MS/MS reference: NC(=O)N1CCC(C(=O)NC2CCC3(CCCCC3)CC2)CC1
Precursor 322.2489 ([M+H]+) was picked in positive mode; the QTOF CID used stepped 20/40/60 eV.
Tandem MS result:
m/e: 81.0706; 84.0816; 94.0663; 95.0862; 109.1022; 110.0611; 112.0767; 155.0827; 262.2172; 305.2233; 322.2498
RA: 3; 10; 2; 18; 4; 3; 100; 4; 6; 53; 19
CCS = 188.8
